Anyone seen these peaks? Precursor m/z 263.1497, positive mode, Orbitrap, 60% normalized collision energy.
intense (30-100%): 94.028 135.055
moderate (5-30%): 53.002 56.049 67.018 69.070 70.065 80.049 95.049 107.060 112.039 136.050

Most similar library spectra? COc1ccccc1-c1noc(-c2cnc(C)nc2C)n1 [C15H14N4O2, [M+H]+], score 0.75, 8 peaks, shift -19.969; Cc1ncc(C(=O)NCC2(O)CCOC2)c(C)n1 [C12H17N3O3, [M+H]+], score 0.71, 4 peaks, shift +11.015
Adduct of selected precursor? [M+H]+
Enter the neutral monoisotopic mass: 262.1430
Molecular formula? C13H18N4O2
Major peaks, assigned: 135.055 C7H7N2O+; 94.028 C5H4NO+; 67.018 C4H3O+
Inferred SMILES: Cc1ncc(C(=O)NC2(CC(N)=O)CCC2)c(C)n1
